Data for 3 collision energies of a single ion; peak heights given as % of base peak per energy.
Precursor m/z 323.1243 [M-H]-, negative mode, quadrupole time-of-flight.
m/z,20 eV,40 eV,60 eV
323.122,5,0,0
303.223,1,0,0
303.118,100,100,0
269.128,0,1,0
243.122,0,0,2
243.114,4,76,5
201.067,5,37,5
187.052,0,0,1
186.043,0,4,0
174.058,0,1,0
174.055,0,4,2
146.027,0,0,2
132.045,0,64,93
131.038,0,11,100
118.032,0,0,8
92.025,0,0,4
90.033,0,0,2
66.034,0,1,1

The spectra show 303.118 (C16H19N2O2S-) as the strongest signal at low energy, with 131.038 (C8H5NO-) taking its place at high energy.
Q: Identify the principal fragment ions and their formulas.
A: 303.118 C16H19N2O2S-; 243.114 C14H15N2O2-; 201.067 C11H9N2O2-; 132.045 C8H6NO-; 131.038 C8H5NO-
Q: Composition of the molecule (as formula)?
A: C16H21FN2O2S
Q: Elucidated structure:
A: C1CN(C(=O)c2ccc(F)c(NC(C)=O)c2)CC(C(C)C)S1
